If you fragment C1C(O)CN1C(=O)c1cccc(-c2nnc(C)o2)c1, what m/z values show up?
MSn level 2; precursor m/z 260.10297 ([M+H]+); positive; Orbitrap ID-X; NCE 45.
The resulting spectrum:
81.03324 25
90.03355 161 C6H4N+
103.05386 40
105.03313 22 C7H5O+
118.02846 146 C7H4NO+
132.04422 25 C8H6NO+
136.03900 134
145.03934 29 C8H5N2O+
146.02328 254
146.03516 68
159.05499 381 C9H7N2O+
160.03897 52 C9H6NO2+
173.07074 62
176.07048 42 C10H10NO2+
177.07825 82 C10H11NO2+
187.04994 999 C10H7N2O2+
204.06545 130
